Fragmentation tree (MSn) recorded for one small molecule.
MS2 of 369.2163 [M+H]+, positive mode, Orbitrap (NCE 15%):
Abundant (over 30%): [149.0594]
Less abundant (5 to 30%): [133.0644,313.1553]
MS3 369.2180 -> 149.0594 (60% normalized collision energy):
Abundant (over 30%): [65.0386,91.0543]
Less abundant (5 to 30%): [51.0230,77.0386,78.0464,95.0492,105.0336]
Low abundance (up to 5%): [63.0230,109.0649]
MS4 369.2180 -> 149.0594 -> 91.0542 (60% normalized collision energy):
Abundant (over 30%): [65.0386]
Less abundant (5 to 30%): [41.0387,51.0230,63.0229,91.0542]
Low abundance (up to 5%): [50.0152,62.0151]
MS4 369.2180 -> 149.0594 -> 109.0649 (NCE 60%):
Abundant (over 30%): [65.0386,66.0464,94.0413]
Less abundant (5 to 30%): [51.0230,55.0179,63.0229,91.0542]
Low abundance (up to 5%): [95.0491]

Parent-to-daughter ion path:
C22H29N2O3+ -(C13H20N2O)-> C9H9O2+ -(C2H2O2)-> C7H7+
C22H29N2O3+ -(C13H20N2O)-> C9H9O2+ -(C2O)-> C7H9O+
1. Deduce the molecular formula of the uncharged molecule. C22H28N2O3
2. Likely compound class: Benzenoids > Benzene and substituted derivatives > Benzoic acids and derivatives
3. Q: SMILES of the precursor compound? COc1cccc(C(=O)NN(C(=O)c2cc(C)cc(C)c2)C(C)(C)C)c1C
4. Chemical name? Methoxyfenozide
